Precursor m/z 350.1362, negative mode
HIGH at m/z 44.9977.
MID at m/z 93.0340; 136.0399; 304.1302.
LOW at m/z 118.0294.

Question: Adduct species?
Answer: [M+HCOO]-
Question: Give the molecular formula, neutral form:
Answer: C15H19N3O4
Question: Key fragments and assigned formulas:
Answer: 304.1302 C15H18N3O4-, 136.0399 C7H6NO2-, 93.0340 C6H5O-
Question: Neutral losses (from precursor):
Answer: CH2O2 (formic acid from the adduct) to 304.1302
Question: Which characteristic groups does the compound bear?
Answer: amide; lactam; benzene ring
Question: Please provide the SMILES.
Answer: CC1CCNC(=O)C1NC(=O)COc1ccc(C(N)=O)cc1
Question: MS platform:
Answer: Orbitrap ID-X
Question: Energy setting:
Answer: NCE 15/20/60 merged
